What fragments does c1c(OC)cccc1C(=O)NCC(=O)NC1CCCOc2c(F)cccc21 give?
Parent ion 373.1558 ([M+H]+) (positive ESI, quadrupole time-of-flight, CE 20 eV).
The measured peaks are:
209.0930, 8.2
192.0662, 52.9
182.0982, 7.8 (C10H13FNO+)
165.0716, 100.0 (C10H10FO+)
164.0708, 6.7 (C9H10NO2+)
135.0447, 10.6
121.0655, 2.8
CCS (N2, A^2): 195.8
